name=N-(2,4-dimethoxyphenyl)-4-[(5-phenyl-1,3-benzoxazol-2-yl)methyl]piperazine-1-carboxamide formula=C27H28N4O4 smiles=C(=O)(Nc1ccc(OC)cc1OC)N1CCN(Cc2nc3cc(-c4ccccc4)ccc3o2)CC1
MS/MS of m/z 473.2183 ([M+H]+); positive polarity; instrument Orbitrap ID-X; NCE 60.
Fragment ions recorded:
m/z: 56.049 | RelativeIntensity: 10
m/z: 70.065 | RelativeIntensity: 12
m/z: 84.068 | RelativeIntensity: 2
m/z: 99.091 | RelativeIntensity: 100
m/z: 208.076 | RelativeIntensity: 7
